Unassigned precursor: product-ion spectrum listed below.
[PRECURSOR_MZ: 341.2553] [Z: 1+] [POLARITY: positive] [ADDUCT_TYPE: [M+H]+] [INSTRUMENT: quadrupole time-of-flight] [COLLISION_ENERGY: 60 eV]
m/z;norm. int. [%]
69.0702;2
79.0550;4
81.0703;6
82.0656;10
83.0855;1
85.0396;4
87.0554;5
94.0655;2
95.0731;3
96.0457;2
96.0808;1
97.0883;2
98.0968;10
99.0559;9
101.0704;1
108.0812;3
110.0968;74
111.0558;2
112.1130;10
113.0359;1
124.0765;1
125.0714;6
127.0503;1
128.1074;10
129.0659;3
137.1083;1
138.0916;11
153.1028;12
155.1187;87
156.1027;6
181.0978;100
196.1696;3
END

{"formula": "C17H32N4O3", "smiles": "CCNC(=O)NC(=O)CN1CCC(CN2CC(C)OC(C)C2)CC1"}
